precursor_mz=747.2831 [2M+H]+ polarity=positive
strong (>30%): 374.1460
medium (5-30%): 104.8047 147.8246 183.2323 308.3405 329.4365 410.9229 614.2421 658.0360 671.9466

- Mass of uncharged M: 373.1373
- Formula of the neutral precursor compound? C18H20FN5OS
- Which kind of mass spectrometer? Bruker timsTOF Pro 2
- Energy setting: 20 eV
- Collision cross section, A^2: 252.1
